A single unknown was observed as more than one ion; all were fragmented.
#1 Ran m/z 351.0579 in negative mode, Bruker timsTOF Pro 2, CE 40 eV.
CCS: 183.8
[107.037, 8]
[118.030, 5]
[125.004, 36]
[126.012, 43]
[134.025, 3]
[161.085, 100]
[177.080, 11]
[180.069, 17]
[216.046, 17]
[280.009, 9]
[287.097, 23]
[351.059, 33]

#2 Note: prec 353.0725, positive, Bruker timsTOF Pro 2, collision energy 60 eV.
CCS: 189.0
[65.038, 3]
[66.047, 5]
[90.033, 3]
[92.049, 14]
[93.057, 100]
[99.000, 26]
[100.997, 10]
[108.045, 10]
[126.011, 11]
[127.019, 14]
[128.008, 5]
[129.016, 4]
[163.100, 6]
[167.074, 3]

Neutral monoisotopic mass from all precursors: 352.0652 from 351.0579 as [M-H]-, 352.0652 from 353.0725 as [M+H]+.
Best-fit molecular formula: C16H17ClN2O3S
What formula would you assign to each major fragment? from the [M+H]+ precursor, 127.019 C9H3O+; 126.011 C6H5ClN+; 93.057 C6H7N+; 92.049 C6H6N+
What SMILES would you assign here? CCCC(=O)Nc1ccc(S(=O)(=O)Nc2ccc(Cl)cc2)cc1
